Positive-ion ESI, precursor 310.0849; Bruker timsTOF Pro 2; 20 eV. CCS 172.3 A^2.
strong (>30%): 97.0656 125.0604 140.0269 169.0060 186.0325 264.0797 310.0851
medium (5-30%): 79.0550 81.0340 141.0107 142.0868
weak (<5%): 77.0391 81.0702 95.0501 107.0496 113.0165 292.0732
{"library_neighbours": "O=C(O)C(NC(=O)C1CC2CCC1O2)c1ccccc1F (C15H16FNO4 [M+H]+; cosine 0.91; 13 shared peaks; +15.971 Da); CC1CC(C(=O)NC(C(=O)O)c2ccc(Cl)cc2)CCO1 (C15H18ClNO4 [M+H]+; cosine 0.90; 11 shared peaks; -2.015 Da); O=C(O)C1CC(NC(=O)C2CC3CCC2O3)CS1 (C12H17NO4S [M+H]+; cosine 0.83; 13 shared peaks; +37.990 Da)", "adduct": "[M+H]+", "formula": "C15H16ClNO4", "neutral_losses": "CH2O2 (formic acid (or H2O + CO)) to 264.0797", "smiles": "C1CC2CC(C(=O)NC(C(=O)O)c3ccc(Cl)cc3)C1O2", "name": "2-(4-chlorophenyl)-2-({7-oxabicyclo[2.2.1]heptan-2-yl}formamido)acetic acid"}
